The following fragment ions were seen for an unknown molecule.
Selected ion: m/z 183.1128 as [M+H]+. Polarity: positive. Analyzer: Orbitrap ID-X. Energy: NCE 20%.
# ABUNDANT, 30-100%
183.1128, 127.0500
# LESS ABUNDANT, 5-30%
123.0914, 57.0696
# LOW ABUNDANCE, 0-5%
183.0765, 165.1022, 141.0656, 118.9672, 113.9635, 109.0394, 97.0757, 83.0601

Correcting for [M+H]+, the parent compound comes out at 183.1128 - 1.0073 = 182.1055 Da.
There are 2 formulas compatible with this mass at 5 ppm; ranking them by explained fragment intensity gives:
C9H14N2O2 0.0 ppm, 96%
C4H15ClN6 +4.7 ppm, 12%
In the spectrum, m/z 123.0914 is attributed to C7H11N2+ from C9H14N2O2, which C4H15ClN6 cannot reproduce.
Taking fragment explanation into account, C9H14N2O2 ranks highest (0.0 ppm; RDBE 4).
Main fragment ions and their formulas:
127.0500 C5H7N2O2+, loss of C4H8
123.0914 C7H11N2+, loss of C2H4O2
83.0601 C4H7N2+, loss of C5H8O2
57.0696 C4H9+, loss of C5H6N2O2; butyl cation
Each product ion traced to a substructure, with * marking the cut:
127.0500 *n1ncc(C(=O)O)c1C
83.0601 *c1cnn(*)c1C
57.0696 *C(C)CC
Solution: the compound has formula C9H14N2O2 and SMILES CCC(C)n1ncc(C(=O)O)c1C.
